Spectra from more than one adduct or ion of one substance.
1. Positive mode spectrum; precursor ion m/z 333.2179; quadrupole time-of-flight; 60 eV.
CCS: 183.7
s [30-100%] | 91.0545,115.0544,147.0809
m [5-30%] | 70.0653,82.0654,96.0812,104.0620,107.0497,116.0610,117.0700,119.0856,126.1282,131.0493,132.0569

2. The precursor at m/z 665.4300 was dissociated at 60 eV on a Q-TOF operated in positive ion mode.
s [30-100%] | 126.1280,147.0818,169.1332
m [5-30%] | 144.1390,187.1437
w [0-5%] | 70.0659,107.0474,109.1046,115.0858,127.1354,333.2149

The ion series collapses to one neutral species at 332.2106 from 333.2179 as [M+H]+, 332.2114 from 665.4300 as [2M+H]+.
formula	C19H28N2O3
fragments	from the [M+H]+ precursor, 147.0809 C10H11O+; 132.0569 C9H8O+; 117.0700 C9H9+; 115.0544 C9H7+; 91.0545 C7H7+
smiles	COc1cccc2c1CCC2NC(=O)N1CC(C)(C)OC(C)(C)C1
